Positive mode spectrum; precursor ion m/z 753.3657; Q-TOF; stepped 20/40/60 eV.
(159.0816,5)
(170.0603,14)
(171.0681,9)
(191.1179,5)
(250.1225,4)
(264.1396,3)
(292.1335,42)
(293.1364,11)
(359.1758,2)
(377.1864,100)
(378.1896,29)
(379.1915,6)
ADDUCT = [2M+H]+
NEUTRAL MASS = 376.1787
FORMULA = C23H24N2O3
PRECURSOR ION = C46H49N4O6+
FRAGMENTS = 377.1864 C23H25N2O3+; 292.1335 C19H18NO2+; 264.1396 C18H18NO+; 250.1225 C17H16NO+; 191.1179 C11H15N2O+; 170.0603 C11H8NO+; 159.0816 C11H11O+
SMILES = Cc1c(C)ccc2c(CC(=O)Nc3cccc(CN4CCCC4=O)c3)coc12
NAME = 2-(6,7-dimethyl-1-benzofuran-3-yl)-N-{3-[(2-oxopyrrolidin-1-yl)methyl]phenyl}acetamide
